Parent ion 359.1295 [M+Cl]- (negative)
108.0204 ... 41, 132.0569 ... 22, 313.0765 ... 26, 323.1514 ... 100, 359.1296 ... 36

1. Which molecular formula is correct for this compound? C18H20N4O2
2. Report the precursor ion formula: C18H20ClN4O2-
3. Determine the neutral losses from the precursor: ClH (hydrogen chloride) to 323.1514
4. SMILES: O=C(Cn1ccc2ccccc21)Nc1cnn(C2CCOCC2)c1
5. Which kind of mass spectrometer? Orbitrap ID-X
6. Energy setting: NCE 15/20/60 merged
